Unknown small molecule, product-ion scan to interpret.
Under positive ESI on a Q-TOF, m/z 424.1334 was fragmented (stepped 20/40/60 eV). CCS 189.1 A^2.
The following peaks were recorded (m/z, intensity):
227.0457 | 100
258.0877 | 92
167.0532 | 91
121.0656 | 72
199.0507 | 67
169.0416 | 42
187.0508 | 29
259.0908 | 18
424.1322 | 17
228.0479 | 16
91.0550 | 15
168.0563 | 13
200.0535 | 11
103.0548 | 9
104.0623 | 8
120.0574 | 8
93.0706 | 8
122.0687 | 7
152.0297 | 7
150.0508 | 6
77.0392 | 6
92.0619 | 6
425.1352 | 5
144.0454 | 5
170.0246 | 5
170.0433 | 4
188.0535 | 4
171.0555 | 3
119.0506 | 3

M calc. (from [M+H]+): 424.1334 - 1.0073 = 423.1261 Da
Elemental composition C22H21N3O4S (+2.0 ppm, RDBE 14), picked from 201 formulas within 10 ppm.
So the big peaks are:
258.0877 C13H12N3O3+, loss of C9H10OS
227.0457 C12H7N2O3+, loss of C10H15NOS
199.0507 C11H7N2O2+, loss of C11H15NO2S
187.0508 C10H7N2O2+, loss of C12H15NO2S
167.0532 C9H11OS+, loss of C13H11N3O3
103.0548 C8H7+, loss of C14H15N3O4S
91.0550 C7H7+, loss of C15H15N3O4S; benzyl/tropylium
Solution: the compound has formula C22H21N3O4S and SMILES CC(c1ccc(S(C)=O)cc1)N(C)C(=O)Cn1cnc2c(oc3ccccc32)c1=O.
